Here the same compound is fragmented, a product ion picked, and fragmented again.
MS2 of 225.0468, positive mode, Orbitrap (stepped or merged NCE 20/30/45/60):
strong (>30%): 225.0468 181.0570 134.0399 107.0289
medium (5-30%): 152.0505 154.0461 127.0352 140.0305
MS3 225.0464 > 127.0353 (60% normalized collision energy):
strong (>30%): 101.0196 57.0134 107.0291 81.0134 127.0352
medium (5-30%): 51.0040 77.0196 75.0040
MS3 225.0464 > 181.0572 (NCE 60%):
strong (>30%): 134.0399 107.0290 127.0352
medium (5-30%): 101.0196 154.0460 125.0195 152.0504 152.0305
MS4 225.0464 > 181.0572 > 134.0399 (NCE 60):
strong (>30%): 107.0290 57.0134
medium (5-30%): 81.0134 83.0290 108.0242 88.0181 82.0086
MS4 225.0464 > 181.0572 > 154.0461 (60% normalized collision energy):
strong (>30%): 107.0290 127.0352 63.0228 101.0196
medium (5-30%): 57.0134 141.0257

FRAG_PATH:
C10H7F2N2O2+ -(CO2)-> C9H7F2N2+ -(CH2FN)-> C8H5FN+
C10H7F2N2O2+ -(CO2)-> C9H7F2N2+ -(CHN)-> C8H6F2N+
Question: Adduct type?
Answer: [M+H]+
Question: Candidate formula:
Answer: C10H6F2N2O2
Question: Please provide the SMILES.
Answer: O=C(O)c1cn[nH]c1-c1c(F)cccc1F
